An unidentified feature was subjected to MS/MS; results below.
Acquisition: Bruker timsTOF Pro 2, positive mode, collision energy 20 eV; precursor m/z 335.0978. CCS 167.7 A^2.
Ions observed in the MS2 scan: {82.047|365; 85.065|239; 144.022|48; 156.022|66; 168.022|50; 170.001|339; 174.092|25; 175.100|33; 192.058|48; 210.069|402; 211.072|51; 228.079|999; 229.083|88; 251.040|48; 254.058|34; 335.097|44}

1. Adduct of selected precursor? [M+H]+
2. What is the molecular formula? C14H17ClF2N2O3
3. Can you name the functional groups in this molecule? urea, benzene ring, aryl chloride
4. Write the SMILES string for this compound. O=C(NCC(F)F)Nc1cc(Cl)ccc1OCC1CCOC1
